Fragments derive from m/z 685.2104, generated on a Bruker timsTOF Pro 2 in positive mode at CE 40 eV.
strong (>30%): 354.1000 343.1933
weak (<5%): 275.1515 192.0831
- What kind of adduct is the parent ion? [2M+Na]+
- Exact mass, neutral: 331.1103
- Candidate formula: C15H17N5O2S
- Parent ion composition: C30H34N10NaO4S2+
